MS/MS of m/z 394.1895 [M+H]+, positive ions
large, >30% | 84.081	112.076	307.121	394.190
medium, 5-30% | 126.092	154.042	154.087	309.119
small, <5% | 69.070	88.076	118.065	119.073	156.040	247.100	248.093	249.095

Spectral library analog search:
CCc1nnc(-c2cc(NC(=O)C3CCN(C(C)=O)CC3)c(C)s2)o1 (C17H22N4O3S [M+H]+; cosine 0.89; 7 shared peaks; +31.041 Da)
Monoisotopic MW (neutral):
393.1819
Formula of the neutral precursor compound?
C20H28ClN3O3
Write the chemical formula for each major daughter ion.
307.121 C16H20ClN2O2+; 154.087 C8H12NO2+; 126.092 C7H12NO+; 112.076 C6H10NO+; 84.081 C5H10N+
Characteristic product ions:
84.081 = tetrahydropyridinium (piperidine type)
Output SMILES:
CC(=O)N1CCCC(C(=O)NCC(c2ccccc2Cl)N2CCOCC2)C1
Instrument:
Bruker timsTOF Pro 2
Which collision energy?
20/40/60 eV combined
Collision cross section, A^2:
185.6
